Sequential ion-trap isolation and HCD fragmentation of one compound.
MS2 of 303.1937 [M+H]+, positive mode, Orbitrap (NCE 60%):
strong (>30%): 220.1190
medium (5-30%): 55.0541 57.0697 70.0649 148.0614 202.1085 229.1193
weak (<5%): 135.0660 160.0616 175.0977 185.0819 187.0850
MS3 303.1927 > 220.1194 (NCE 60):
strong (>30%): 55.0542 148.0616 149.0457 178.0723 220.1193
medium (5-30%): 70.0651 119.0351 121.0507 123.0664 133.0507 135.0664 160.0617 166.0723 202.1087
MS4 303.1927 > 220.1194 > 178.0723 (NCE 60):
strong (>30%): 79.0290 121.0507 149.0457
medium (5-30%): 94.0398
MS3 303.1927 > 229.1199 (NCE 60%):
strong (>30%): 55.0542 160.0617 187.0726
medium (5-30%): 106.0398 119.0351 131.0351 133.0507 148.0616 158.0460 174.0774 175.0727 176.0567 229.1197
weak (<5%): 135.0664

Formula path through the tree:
C15H23N6O+ -(C5H9N)-> C10H14N5O+ -(C3H6)-> C7H8N5O+
C15H23N6O+ -(C4H10O)-> C11H13N6+
FORMULA	C15H22N6O
SMILES	CC(C)CNC(=O)c1nc(N2CCCC2)c2cnn(C)c2n1
